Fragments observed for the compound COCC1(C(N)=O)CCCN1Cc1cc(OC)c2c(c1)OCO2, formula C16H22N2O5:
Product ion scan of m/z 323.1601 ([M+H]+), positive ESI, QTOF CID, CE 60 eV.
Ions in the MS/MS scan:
strong (>30%): 77.039 [C6H5+] 120.021 [C7H4O2+] 165.056 [C9H9O3+]
medium (5-30%): 79.055 [C6H7+] 92.026 [C6H4O+] 94.042 [C6H6O+] 122.037 [C7H6O2+] 135.044 [C8H7O2+] 150.032
weak (<5%): 63.023 64.031 [C5H4+] 107.050 [C7H7O+]
Collision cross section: 175.0
